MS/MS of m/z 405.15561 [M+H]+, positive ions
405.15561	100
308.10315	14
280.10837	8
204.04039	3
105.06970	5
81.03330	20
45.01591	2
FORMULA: C22H20N4O4
PRECURSOR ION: C22H21N4O4+
FRAGMENTS: 308.10315 C17H14N3O3+; 280.10837 C16H14N3O2+; 81.03330 C5H5O+
SMILES: O=C(Cn1c(=O)n(CCc2ccccc2)c(=O)c2ncccc21)NCc1ccco1
INSTRUMENT: Orbitrap ID-X
COLLISION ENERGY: 20% (normalized)
